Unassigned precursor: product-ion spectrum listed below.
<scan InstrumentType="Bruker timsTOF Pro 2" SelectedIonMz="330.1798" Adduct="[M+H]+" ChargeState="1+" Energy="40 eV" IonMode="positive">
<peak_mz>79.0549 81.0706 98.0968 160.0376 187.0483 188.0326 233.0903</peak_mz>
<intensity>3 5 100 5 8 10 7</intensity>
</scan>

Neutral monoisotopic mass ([M+H]+): 330.1798 - 1.0073 = 329.1725 Da
Of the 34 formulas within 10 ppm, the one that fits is C16H22F3N3O (+3.1 ppm, RDBE 6).
Subformula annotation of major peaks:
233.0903 C10H12F3N2O+, loss of C6H11N
188.0326 C8H5F3NO+, loss of C8H18N2
187.0483 C8H6F3N2+, loss of C8H17NO
160.0376 C7H5F3N+, loss of C9H18N2O
98.0968 C6H12N+, loss of C10H11F3N2O
81.0706 C6H9+, loss of C10H14F3N3O
Parts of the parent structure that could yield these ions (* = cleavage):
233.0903 *N(CC)C(=O)c1cc(C(F)(F)F)cnc1C
188.0326 *C(=O)c1cc(C(F)(F)F)cnc1C
160.0376 *c1cc(C(F)(F)F)cnc1C
98.0968 *C1CCCNCC1
Everything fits CCN(C(=O)c1cc(C(F)(F)F)cnc1C)C1CCCNCC1, a C16H22F3N3O molecule.
